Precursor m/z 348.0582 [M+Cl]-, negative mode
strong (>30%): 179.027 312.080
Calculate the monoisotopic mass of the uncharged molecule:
313.0885
Possible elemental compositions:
C16H12F5N (-0.6 ppm), C16H15N3O2S (+1.0 ppm), C14H17FNO4P (+2.8 ppm); 26 CHNOPSFCl formulas within 5 ppm
Composition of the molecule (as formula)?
C16H15N3O2S
Any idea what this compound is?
1-(6-methoxy-1,3-benzothiazol-2-yl)-3-(3-methylphenyl)urea
Suggested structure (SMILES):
COc1ccc2nc(NC(=O)Nc3cccc(C)c3)sc2c1
Instrument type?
Orbitrap ID-X
Energy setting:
20% (normalized)
